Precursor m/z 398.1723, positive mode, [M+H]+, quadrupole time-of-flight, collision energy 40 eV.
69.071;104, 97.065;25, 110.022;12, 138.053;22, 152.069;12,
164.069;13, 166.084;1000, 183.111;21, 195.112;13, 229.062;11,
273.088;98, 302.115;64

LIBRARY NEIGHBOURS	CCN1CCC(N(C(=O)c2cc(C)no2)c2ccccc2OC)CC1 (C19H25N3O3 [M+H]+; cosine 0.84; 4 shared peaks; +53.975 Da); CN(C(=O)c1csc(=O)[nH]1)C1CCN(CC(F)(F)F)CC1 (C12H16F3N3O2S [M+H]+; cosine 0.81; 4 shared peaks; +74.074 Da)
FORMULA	C16H26F3N3O3S
FRAGMENTS	302.115 C10H19F3N3O2S+, 273.088 C9H16F3N2O2S+, 166.084 C7H11F3N+, 69.071 C5H9+
GROUPS	amide; tertiary amine; sulfonamide; piperidine; trifluoromethyl
SMILES	C(N1CCCC(NS(=O)(=O)C2CN(C(=O)C3CCCC3)C2)C1)C(F)(F)F
